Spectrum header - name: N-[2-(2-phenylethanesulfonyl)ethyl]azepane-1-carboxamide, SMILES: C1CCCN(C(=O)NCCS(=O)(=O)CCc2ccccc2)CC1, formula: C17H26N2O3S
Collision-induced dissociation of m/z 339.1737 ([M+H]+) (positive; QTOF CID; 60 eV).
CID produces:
x 98.0972 | i 1000; x 83.0864 | i 422; x 126.0921 | i 309; x 81.0710 | i 192; x 79.0550 | i 150; x 100.1132 | i 137; x 105.0708 | i 118; x 70.0662 | i 105
